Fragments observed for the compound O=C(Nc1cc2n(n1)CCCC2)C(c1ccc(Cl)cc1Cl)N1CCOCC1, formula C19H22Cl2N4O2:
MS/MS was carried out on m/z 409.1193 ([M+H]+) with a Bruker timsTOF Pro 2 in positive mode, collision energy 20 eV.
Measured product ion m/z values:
above 30% of base peak | 409.120 [C19H23Cl2N4O2+], 322.052 [C15H14Cl2N3O+], 244.030 [C11H12Cl2NO+]
5-30% | 294.057 [C14H14Cl2N3+]
Collision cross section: 200.8
